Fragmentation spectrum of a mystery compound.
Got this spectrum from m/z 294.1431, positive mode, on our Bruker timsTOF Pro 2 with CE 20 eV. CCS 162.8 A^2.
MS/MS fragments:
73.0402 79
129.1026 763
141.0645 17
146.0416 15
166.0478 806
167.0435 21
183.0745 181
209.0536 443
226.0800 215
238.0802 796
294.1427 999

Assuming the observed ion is [M+H]+, M is 294.1431 - 1.0073 = 293.1358 Da.
For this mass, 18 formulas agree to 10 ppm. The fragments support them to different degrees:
C12H18F3N3O2 +2.4 ppm, 100%
C10H15N9O2 +3.3 ppm, 100%
C10H23N5OS2 +4.8 ppm, 100%
Fragment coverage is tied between C12H18F3N3O2 and C10H15N9O2; the assignment is C12H18F3N3O2 (+2.4 ppm, RDBE 4).
Sub-formulas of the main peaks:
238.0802 C8H11F3N3O2+, loss of C4H8
226.0800 C7H11F3N3O2+, loss of isoprene (C5H8)
209.0536 C7H8F3N2O2+, loss of C5H11N
183.0745 C6H10F3N2O+, loss of C6H9NO
166.0478 C6H7F3NO+, loss of C6H12N2O
129.1026 C6H13N2O+, loss of C6H6F3NO
73.0402 C2H5N2O+, loss of C10H14F3NO
Note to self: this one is CC(C)=CCNC(=O)NC1CC(=O)N(CC(F)(F)F)C1, C12H18F3N3O2.
